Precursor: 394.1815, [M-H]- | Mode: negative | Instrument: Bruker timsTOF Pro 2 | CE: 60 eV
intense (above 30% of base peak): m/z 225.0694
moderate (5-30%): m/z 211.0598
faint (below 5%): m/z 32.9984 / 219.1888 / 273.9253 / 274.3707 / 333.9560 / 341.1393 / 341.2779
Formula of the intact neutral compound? C19H29N3O4S. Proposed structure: CCN(CC(=O)O)C1CCN(S(=O)(=O)c2ccc3c(c2)N(C)CCC3)CC1.
